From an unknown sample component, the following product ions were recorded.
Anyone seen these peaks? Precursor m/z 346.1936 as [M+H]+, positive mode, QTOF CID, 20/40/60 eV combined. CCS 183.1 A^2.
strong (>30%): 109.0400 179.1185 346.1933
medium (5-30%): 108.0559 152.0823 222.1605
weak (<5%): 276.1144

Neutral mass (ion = [M+H]+): 346.1936 - 1.0073 = 345.1863 Da.
Taking C19H24FN3O2 from the 39 candidates at 10 ppm (+3.1 ppm error, RDBE 9).
Subformula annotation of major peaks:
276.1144 C14H15FN3O2+, loss of C5H10
222.1605 C12H20N3O+, loss of C7H5FO
152.0823 C7H10N3O+, loss of C12H15FO
109.0400 C5H5N2O+, loss of C14H20FNO
108.0559 C5H6N3+, loss of C14H19FO2
Bond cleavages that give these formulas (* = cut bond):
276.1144 *n1nc(C(=O)N2CCOc3ccc(F)cc3C2)cc1C
109.0400 *C(=O)c1cc(C)n(*)n1
Candidate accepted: CCC(CC)n1nc(C(=O)N2CCOc3ccc(F)cc3C2)cc1C, C19H24FN3O2.
